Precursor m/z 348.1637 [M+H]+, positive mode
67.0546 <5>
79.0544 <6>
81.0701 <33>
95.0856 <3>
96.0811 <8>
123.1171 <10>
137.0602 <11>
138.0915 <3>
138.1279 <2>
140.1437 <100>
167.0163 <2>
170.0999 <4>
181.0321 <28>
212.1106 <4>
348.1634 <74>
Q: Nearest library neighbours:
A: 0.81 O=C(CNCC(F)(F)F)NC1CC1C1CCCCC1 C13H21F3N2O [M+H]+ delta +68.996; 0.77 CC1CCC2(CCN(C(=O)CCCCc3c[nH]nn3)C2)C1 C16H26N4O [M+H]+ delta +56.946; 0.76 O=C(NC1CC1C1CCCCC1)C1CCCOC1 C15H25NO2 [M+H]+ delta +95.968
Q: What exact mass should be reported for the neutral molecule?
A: 347.1555
Q: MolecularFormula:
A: C19H25NO3S
Q: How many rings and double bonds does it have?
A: 8
Q: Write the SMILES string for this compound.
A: O=C(CSc1ccc2c(c1)OCCO2)N1CCCC2CCCCC21
Q: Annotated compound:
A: 1-(decahydroquinolin-1-yl)-2-(2,3-dihydro-1,4-benzodioxin-6-ylsulfanyl)ethan-1-one
Q: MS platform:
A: Bruker timsTOF Pro 2
Q: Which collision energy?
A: 20/40/60 eV combined
Q: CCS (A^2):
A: 181.8
